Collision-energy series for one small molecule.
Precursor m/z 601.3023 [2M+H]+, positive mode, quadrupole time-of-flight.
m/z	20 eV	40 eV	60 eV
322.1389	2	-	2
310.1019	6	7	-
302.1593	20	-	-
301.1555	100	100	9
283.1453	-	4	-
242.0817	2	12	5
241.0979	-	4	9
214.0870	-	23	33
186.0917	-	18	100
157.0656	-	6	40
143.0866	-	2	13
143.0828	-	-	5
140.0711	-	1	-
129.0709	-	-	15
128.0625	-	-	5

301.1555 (C17H21N2O3+) is most intense at low collision energy but is overtaken by 186.0917 (C12H12NO+) at high collision energy.
Which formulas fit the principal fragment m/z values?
301.1555 C17H21N2O3+, 242.0817 C14H12NO3+, 214.0870 C13H12NO2+, 186.0917 C12H12NO+, 157.0656 C11H9O+, 143.0866 C11H11+, 129.0709 C10H9+
Chemical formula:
C17H20N2O3
Write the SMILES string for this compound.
CCCNC(=O)CN1C(=O)CC2(CCc3ccccc32)C1=O
Give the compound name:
2-{2',5'-dioxo-2,3-dihydrospiro[indene-1,3'-pyrrolidin]-1'-yl}-N-propylacetamide
